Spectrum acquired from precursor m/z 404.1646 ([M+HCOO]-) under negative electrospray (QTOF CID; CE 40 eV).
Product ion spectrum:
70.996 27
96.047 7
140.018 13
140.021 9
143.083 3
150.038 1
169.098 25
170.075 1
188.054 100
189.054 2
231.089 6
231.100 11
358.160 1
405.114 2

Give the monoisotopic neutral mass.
359.1667
What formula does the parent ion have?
C20H26N3O4S-
Interpret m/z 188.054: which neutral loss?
C9H16N2O4
Write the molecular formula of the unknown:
C19H25N3O2S
Detected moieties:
urea, benzene ring, thiazole
Identify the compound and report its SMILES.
Cc1ccc(-c2nc(C)c(C(C)NC(=O)NC3CCOCC3)s2)cc1
